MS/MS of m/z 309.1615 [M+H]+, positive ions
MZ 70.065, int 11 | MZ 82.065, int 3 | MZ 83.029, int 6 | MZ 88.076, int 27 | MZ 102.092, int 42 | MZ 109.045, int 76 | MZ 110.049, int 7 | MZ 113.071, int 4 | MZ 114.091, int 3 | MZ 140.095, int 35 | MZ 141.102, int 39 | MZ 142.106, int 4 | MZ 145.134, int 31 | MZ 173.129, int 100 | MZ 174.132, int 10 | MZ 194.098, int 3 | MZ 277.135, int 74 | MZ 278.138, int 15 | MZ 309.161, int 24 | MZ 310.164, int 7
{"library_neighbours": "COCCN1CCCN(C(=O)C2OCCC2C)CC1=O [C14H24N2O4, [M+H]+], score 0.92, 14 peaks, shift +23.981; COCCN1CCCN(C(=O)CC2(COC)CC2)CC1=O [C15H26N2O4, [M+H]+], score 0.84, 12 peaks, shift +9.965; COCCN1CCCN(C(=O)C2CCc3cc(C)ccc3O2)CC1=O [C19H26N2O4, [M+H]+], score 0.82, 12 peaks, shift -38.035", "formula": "C16H21FN2O3", "precursor_ion": "C16H22FN2O3+", "fragments": "277.135 C15H18FN2O2+, 173.129 C8H17N2O2+, 145.134 C7H17N2O+, 141.102 C7H13N2O+, 140.095 C7H12N2O+, 109.045 C7H6F+, 102.092 C5H12NO+, 88.076 C4H10NO+", "smiles": "C(CN1CCCN(C(=O)Cc2ccc(F)cc2)CC1=O)OC", "instrument": "Bruker timsTOF Pro 2", "collision_energy": "stepped 20/40/60 eV", "ccs": "166.1"}
